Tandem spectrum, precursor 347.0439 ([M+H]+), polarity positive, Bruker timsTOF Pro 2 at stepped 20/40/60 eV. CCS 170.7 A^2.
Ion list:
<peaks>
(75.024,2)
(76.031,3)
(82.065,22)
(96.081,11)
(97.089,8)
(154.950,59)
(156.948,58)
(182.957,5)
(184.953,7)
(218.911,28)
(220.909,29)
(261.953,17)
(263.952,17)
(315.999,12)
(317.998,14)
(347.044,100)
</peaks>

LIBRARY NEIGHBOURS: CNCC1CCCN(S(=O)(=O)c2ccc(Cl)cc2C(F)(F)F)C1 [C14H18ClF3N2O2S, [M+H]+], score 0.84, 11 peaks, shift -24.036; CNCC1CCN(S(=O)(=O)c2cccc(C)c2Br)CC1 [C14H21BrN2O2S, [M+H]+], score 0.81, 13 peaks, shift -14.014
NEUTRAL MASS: 346.0351
FORMULA: C13H19BrN2O2S
FRAGMENTS: 315.999 C12H15BrNO2S+; 261.953 C8H9BrNO2S+; 218.911 C6H4BrO2S+; 154.950 C6H4Br+; 97.089 C6H11N+; 96.081 C6H10N+; 82.065 C5H8N+; 76.031 C6H4+
SMILES: CNCC1CCCN(S(=O)(=O)c2ccc(Br)cc2)C1
